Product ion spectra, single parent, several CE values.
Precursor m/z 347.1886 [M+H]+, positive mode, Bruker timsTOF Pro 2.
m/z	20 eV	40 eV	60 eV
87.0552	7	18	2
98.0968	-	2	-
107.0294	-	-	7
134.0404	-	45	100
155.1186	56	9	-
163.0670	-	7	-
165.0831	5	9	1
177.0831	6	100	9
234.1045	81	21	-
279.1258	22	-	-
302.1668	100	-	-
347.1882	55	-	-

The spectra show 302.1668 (C17H21FN3O+) as the strongest signal at low energy, with 134.0404 (C8H5FN+) taking its place at high energy.
Give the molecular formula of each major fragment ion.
302.1668 C17H21FN3O+; 279.1258 C13H16FN4O2+; 234.1045 C12H13FN3O+; 177.0831 C10H10FN2+; 155.1186 C8H15N2O+; 134.0404 C8H5FN+; 87.0552 C3H7N2O+
Candidate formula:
C18H23FN4O2
Connectivity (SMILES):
CN(Cc1cc(C#N)ccc1F)C(=O)CN(CC(N)=O)C1CCCC1
